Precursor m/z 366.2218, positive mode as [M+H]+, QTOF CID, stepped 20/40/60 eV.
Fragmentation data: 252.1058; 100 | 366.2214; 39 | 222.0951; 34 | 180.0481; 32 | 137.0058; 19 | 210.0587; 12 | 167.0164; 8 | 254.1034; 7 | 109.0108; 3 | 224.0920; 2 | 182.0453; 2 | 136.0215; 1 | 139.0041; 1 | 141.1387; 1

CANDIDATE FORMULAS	C19H31N3O2S (+2.3 ppm), C24H28FNO (-2.7 ppm), C15H31N3O7 (-4.6 ppm), C21H32ClNO2 (+6.5 ppm), C16H33Cl2N5 (+8.8 ppm); 33 CHNOPSFCl formulas within 10 ppm
FORMULA	C19H31N3O2S
FRAGMENTS	252.1058 C13H18NO2S+; 222.0951 C12H16NOS+; 180.0481 C9H10NOS+
NAME	N-[2-(4-ethylpiperazin-1-yl)ethyl]-N-propyl-4H,6H,7H-thieno[3,2-c]pyran-2-carboxamide
SMILES	CCCN(CCN1CCN(CC)CC1)C(=O)c1cc2c(s1)CCOC2
